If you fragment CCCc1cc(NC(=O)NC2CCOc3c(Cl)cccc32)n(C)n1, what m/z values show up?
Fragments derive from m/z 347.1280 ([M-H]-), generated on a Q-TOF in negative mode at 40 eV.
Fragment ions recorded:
<5%: m/z 93.035 [C6H5O-], 136.088 [C7H10N3-]
5-30%: m/z 91.018 [C6H3O-], 154.006 [C7H5ClNO-]
>30%: m/z 123.080, 126.995 [C6H4ClO-], 138.104 [C7H12N3-], 182.038 [C9H9ClNO-]
